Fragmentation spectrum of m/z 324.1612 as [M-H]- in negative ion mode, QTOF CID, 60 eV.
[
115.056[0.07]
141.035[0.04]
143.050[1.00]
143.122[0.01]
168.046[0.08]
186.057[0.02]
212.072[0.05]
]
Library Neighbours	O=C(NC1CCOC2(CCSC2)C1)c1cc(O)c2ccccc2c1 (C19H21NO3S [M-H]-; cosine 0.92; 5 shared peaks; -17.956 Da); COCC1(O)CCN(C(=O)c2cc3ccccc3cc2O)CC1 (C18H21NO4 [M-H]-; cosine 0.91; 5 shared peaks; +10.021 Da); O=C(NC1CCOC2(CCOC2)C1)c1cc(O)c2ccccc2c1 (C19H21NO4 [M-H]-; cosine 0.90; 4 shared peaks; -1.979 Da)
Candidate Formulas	C15H26F3NOS (-0.7 ppm), C20H23NO3 (+2.1 ppm), C10H24FN7O2S (-3.5 ppm), C10H21F6N5 (-5.0 ppm), C17H27NO3S (-8.3 ppm); 29 CHNOPSFCl formulas within 10 ppm
Formula	C20H23NO3
Fragments	168.046 C11H6NO-; 143.050 C10H7O-; 115.056 C9H7-
Smiles	O=C(NC1CCOC2(CCCC2)C1)c1ccc2ccccc2c1O
